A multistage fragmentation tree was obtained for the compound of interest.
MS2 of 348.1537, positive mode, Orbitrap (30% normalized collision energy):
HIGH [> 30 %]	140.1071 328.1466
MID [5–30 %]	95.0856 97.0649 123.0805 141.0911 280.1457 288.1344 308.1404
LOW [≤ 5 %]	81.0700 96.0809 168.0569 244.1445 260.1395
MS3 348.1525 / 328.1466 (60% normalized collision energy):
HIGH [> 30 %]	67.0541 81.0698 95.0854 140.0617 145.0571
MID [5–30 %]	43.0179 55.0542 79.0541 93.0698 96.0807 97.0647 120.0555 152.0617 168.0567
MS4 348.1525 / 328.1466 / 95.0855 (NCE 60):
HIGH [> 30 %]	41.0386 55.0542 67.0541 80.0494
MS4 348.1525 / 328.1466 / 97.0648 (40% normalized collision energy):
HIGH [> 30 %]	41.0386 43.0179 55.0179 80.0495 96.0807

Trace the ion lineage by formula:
C15H21F3N3O3+, minus FH gives C15H20F2N3O3+, minus C8H9F2N3O3 gives C7H11+
C15H21F3N3O3+, minus FH gives C15H20F2N3O3+, minus C9H11F2N3O2 gives C6H9O+
1. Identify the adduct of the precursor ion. [M+H]+
2. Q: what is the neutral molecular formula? C15H20F3N3O3
3. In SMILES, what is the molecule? Cn1cc(CC(=O)N2CCCC(CCC(=O)O)C2)c(C(F)(F)F)n1
